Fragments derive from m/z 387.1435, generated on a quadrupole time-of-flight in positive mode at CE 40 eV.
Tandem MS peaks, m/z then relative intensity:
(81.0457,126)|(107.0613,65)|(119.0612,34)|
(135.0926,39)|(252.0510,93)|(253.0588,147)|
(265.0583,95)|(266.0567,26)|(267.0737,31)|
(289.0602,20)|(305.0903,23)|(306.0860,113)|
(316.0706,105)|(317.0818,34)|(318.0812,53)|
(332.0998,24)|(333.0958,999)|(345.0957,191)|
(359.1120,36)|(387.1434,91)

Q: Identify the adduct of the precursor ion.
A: [M+H]+
Q: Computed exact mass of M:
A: 386.1354
Q: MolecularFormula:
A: C20H17F3N4O
Q: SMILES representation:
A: O=c1c2ccc(C(F)(F)F)cc2nc2n1CCC2=Cc1ccnn1C1CCC1
Q: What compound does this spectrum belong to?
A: 3-[(1-cyclobutyl-1H-pyrazol-5-yl)methylidene]-6-(trifluoromethyl)-1H,2H,3H,9H-pyrrolo[2,1-b]quinazolin-9-one
